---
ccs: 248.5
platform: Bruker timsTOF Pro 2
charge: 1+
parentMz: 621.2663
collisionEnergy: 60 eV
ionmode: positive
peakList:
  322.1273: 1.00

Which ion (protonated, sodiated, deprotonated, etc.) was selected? [2M+Na]+
Identify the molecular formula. C15H17N5O2
